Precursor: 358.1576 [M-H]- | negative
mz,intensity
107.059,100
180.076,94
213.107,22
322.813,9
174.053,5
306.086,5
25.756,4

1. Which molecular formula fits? C19H22FN3O3
2. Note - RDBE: 10
3. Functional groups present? amide; alcohol; benzene ring; pyrazole; aryl fluoride
4. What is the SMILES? O=C(NC1CC(O)(Cc2cccc(F)c2)C1)c1c[nH]nc1C1CCOC1
5. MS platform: Bruker timsTOF Pro 2
6. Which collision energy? 40 eV
7. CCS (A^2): 217.1
